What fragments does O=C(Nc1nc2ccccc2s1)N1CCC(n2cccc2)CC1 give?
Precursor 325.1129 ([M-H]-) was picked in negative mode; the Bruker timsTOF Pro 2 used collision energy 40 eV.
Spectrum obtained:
**major, > 30 %** 148.0099 149.1081 325.1146
**moderate, 5–30 %** 66.0351 147.0922 149.0175 174.9971 258.0706
Collision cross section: 183.8
